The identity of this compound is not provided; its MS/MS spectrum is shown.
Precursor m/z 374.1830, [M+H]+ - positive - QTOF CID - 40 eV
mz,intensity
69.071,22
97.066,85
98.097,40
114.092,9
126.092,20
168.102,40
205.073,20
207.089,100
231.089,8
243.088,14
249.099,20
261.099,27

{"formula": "C18H23N5O4", "groups": "amide, pyridine, pyrimidine", "smiles": "Cn1c(=O)c2cc(NC(=O)CCNC(=O)C3CCCC3)cnc2n(C)c1=O"}
